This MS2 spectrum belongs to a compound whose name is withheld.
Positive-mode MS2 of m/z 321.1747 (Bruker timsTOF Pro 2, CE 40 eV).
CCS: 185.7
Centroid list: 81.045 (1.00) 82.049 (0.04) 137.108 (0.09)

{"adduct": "[M+H]+", "formula": "C16H24N4OS", "smiles": "Cc1csc(C2CN(Cc3cnn(C(C)(C)C)c3)CCO2)n1", "name": "4-[(1-tert-butyl-1H-pyrazol-4-yl)methyl]-2-(4-methyl-1,3-thiazol-2-yl)morpholine"}
